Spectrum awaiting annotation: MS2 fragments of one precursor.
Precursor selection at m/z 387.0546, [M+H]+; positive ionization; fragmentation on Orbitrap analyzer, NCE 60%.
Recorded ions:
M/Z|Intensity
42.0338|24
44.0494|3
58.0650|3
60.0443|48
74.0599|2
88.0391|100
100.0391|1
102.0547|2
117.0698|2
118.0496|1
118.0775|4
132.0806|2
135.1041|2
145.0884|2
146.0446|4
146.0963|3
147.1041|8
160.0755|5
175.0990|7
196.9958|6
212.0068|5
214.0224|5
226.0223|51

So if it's [M+H]+, the molecule itself is 387.0546 - 1.0073 = 386.0473 Da.
The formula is C15H19BrN2O5 (-1.1 ppm, RDBE 7).
MS2 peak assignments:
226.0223 C10H13BrN+, loss of C5H7NO5
147.1041 C10H13N+, loss of C5H7BrNO5
88.0391 C3H6NO2+, loss of C12H14BrNO3
60.0443 C2H6NO+, loss of C13H14BrNO4
42.0338 C2H4N+, loss of C13H16BrNO5
Output: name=Mebrofenin; formula=C15H19BrN2O5; smiles=Cc1cc(C)c(NC(=O)CN(CC(=O)O)CC(=O)O)c(C)c1Br
Superclass/class: Carboxylic acids and derivatives / Amino acids, peptides, and analogues
